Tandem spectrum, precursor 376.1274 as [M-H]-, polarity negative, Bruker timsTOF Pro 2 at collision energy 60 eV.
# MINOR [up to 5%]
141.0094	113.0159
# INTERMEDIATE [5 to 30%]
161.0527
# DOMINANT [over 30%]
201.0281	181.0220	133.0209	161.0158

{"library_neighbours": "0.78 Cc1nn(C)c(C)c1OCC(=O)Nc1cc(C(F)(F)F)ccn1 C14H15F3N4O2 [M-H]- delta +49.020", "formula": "C19H18F3N3O2", "precursor_ion": "C19H17F3N3O2-", "fragments": "201.0281 C8H4F3N2O-; 181.0220 C8H3F2N2O-", "rdbe": "11", "smiles": "CC(=O)Nc1ccc(NC2CCN(c3ccccc3)C2=O)c(C(F)(F)F)c1"}
